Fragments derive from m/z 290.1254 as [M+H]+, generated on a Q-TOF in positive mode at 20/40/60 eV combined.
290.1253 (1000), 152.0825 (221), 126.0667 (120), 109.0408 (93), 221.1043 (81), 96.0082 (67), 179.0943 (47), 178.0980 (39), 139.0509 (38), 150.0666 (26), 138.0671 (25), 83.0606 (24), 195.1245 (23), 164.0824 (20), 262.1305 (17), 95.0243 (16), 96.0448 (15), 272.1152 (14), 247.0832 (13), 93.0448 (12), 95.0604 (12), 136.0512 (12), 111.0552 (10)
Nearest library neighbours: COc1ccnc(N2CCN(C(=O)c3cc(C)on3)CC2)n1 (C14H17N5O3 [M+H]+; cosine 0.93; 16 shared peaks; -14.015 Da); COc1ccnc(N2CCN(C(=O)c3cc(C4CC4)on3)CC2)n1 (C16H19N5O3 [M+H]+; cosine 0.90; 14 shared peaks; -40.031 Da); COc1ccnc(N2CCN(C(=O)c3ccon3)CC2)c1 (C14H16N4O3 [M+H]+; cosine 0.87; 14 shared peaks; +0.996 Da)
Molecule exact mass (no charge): 289.1175
Provide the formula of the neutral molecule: C13H15N5O3
Major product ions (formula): 221.1043 C10H13N4O2+, 179.0943 C8H11N4O+, 178.0980 C9H12N3O+, 152.0825 C7H10N3O+, 139.0509 C6H7N2O2+, 126.0667 C5H8N3O+, 109.0408 C5H5N2O+, 96.0082 C4H2NO2+
What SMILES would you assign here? COc1ccnc(N2CCN(C(=O)c3ccon3)CC2)n1
Give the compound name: 4-methoxy-2-[4-(1,2-oxazole-3-carbonyl)piperazin-1-yl]pyrimidine
